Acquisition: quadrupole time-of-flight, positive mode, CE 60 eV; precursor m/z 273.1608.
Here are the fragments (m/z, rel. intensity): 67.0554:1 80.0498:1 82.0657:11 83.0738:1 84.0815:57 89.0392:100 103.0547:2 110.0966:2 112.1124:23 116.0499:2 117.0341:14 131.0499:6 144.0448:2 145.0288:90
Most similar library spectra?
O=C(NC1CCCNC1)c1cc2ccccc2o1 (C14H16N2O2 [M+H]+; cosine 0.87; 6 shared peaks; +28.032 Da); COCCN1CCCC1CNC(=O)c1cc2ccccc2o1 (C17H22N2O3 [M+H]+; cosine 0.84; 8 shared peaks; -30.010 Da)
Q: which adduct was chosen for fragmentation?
[M+H]+
Candidate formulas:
C8H22ClFN6O (+2.8 ppm), C16H20N2O2 (+3.8 ppm), C10H22F2N2O4 (-4.6 ppm), C13H24N2O2S (-8.5 ppm); 15 CHNOPSFCl formulas within 10 ppm
Anyone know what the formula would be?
C16H20N2O2
Identify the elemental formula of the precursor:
C16H21N2O2+
Which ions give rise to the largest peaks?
145.0288 C9H5O2+, 117.0341 C8H5O+, 112.1124 C7H14N+, 89.0392 C7H5+, 84.0815 C5H10N+
Which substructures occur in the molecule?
amide, tertiary amine, benzene ring, piperidine, furan
SMILES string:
CCN1CCCC(NC(=O)c2coc3ccccc23)C1
Compound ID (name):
N-(1-ethylpiperidin-3-yl)-1-benzofuran-3-carboxamide
